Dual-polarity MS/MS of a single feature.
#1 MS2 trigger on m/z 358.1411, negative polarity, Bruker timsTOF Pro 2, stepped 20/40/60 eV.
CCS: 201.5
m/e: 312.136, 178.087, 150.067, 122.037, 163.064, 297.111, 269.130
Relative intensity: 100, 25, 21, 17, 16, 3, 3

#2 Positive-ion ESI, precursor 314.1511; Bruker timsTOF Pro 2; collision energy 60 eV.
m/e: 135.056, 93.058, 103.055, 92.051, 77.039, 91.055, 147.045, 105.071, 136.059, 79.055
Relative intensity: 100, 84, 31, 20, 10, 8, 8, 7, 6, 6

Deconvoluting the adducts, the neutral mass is 313.1429 from 358.1411 as [M+HCOO]-; 313.1438 from 314.1511 as [M+H]+.
Best-fit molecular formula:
C17H19N3O3
Fragment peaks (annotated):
from the [M+HCOO]- precursor, 312.136 C17H18N3O3-, 178.087 C10H12NO2-, 163.064 C9H9NO2-, 150.067 C7H8N3O-
Structure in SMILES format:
COc1cccc2c1OCC(NC(=O)NCc1cccnc1)C2
